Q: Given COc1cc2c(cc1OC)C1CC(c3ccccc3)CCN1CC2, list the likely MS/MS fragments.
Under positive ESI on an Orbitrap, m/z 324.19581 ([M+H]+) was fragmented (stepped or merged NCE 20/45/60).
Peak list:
56.04940;0.02[C3H6N+]  91.05408;0.03[C7H7+]  105.06976;0.04[C8H9+]  117.06975;0.10[C9H9+]  133.06475;0.03[C9H9O+]  150.06747;0.13[C9H10O2+]  165.09093;0.39[C10H13O2+]  177.09104;0.02[C11H13O2+]  191.10652;0.03[C12H15O2+]  220.13322;0.04[C13H18NO2+]  324.19559;1.00[C21H26NO2+]
